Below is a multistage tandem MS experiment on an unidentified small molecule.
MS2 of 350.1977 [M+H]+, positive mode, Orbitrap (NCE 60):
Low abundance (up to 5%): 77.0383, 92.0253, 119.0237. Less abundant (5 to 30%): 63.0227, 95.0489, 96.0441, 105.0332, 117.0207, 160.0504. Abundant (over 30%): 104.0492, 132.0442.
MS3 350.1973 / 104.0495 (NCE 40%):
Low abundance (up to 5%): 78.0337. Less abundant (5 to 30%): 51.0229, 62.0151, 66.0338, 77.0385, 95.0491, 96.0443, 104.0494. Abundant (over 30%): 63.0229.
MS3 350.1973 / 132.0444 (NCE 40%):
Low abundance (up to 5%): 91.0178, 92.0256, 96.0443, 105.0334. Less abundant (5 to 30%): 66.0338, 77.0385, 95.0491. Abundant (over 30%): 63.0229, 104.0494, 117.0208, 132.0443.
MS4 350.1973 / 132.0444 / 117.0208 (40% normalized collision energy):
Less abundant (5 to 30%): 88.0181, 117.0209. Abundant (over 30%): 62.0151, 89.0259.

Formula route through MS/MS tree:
C20H24N5O+, minus C13H18N4O gives C7H6N+
FORMULA	C20H23N5O
SMILES	Cc1cccc(N2CCN(C(=O)c3ccc4c(c3)nnn4C)CC2)c1C
